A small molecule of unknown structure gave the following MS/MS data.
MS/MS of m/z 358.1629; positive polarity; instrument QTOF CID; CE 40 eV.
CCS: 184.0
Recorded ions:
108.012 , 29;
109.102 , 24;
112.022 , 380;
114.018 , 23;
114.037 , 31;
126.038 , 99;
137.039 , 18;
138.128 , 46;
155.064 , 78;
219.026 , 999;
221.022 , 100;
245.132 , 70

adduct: [M+H]+
formula: C16H27N3O2S2
smiles: Cc1cnc(CCN(C)S(=O)(=O)N2CCC3CCCCC3C2)s1
